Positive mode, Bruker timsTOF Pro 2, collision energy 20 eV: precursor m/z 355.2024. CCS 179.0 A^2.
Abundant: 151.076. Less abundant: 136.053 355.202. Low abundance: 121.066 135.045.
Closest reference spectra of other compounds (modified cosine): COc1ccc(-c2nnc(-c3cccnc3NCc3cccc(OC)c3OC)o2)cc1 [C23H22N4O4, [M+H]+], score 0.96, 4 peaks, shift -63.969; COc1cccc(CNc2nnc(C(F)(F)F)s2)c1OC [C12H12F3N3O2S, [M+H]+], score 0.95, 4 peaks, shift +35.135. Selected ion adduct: [M+H]+. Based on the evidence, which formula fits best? C21H26N2O3. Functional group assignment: amide; methoxy; secondary amine; benzene ring; pyrrolidine. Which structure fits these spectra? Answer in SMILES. COc1cccc(CNC2CCN(C(=O)Cc3ccccc3)C2)c1OC.
